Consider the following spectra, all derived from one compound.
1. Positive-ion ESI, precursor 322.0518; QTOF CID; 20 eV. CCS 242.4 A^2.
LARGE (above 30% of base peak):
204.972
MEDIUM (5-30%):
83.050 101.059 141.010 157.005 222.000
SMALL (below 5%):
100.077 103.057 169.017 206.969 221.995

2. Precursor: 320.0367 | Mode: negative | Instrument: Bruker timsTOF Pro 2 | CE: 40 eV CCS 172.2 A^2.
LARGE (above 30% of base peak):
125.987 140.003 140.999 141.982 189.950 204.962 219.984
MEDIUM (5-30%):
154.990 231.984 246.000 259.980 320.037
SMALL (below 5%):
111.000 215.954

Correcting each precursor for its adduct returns 321.0445 from 322.0518 as [M+H]+, 321.0440 from 320.0367 as [M-H]-.
{"formula": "C12H16ClNO5S", "fragments": "from the [M-H]- precursor, 259.980 C9H7ClNO4S-, 246.000 C9H9ClNO3S-, 231.984 C8H7ClNO3S-, 219.984 C7H7ClNO3S-, 189.950 C6H3ClO3S-", "smiles": "COc1ccc(S(=O)(=O)NC2CC(O)C(O)C2)cc1Cl"}
